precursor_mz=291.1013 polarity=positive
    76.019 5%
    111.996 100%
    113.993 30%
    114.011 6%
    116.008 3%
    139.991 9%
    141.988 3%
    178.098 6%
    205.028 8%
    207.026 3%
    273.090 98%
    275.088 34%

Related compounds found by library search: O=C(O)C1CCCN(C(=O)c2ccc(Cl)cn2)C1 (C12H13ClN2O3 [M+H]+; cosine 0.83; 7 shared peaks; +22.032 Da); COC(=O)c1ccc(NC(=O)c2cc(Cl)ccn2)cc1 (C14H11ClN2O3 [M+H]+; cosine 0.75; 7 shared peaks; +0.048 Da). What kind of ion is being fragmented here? [M+H]+. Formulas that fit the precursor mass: C14H15ClN4O (+2.0 ppm), C12H11FN6O2 (+4.4 ppm), C7H17F2N4O4P (-5.3 ppm), C11H15FN2O6 (+9.0 ppm), C17H11FN4 (-9.5 ppm); 50 CHNOPSFCl formulas within 10 ppm. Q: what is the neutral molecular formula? C14H15ClN4O. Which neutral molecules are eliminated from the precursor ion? H2O (water) to 273.090. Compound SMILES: O=C(Nc1cc(C2CCCC2)[nH]n1)c1cc(Cl)ccn1. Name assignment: 4-chloro-N-(5-cyclopentyl-1H-pyrazol-3-yl)pyridine-2-carboxamide. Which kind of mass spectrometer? Bruker timsTOF Pro 2. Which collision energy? 40 eV. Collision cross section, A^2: 170.7.
